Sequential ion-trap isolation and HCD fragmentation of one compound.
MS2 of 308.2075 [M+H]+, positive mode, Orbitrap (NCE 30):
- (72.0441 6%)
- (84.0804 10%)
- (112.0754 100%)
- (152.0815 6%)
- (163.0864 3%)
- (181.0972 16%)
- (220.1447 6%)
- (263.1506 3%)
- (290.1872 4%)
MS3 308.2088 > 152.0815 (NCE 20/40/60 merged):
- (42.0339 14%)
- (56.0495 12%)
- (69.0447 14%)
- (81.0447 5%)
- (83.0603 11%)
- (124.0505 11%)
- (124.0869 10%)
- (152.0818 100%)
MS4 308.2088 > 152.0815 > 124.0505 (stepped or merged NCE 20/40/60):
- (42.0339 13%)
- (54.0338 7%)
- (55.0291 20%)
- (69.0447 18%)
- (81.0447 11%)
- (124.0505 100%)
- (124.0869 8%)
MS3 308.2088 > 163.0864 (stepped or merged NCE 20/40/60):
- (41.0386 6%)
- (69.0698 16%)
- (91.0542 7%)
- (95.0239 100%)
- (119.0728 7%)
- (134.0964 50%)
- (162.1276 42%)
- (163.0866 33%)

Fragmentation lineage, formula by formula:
C15H26N5O2+ -(C8H16N2O)-> C7H10N3O+ -(C2H4)-> C5H6N3O+
C15H26N5O2+ -(C6H15N3O)-> C9H11N2O+
Q: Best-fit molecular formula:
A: C15H25N5O2
Q: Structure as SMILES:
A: CCc1nn(C)cc1NC(=O)C1CCN(C(=O)N(C)C)CC1
